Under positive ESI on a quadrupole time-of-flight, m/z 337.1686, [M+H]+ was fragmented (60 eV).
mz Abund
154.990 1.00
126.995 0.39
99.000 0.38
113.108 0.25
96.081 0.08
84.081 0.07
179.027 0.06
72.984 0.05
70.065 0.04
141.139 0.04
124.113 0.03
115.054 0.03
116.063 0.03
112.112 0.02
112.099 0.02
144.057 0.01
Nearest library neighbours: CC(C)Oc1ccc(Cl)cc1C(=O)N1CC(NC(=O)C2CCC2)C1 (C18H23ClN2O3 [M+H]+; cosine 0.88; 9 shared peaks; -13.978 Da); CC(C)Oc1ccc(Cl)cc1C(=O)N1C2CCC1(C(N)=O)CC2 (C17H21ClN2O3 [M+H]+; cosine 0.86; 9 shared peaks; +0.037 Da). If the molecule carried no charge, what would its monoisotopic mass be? 336.1605. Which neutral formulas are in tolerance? C15H28O6S (+2.0 ppm), C18H25ClN2O2 (+2.6 ppm), C13H23ClF2N6 (-8.2 ppm), C23H25Cl (-9.4 ppm); 45 CHNOPSFCl formulas within 10 ppm. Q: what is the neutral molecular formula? C18H25ClN2O2. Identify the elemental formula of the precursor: C18H26ClN2O2+. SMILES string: CC(C)Oc1ccc(Cl)cc1C(=O)N1CCC(N2CCCC2)C1. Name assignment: 1'-[5-chloro-2-(propan-2-yloxy)benzoyl]-1,3'-bipyrrolidine.
